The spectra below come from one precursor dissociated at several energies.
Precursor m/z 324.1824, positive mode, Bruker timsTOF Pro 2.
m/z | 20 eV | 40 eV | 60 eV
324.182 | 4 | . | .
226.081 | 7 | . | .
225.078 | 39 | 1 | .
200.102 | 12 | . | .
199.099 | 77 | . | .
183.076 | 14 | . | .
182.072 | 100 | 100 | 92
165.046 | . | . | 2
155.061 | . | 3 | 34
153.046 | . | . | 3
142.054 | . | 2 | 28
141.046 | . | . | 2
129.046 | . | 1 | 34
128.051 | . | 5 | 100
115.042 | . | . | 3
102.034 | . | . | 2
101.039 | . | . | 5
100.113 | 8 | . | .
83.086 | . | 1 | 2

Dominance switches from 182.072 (C11H8N3+) to 128.051 (C9H6N+) across the collision energy range.
Q: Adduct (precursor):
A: [M+H]+
Q: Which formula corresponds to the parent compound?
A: C18H21N5O
Q: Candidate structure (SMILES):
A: N#Cc1cccc(-c2c[nH]c(CNC(=O)NC3CCCCC3)n2)c1
Q: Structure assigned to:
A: 3-{[4-(3-cyanophenyl)-1H-imidazol-2-yl]methyl}-1-cyclohexylurea
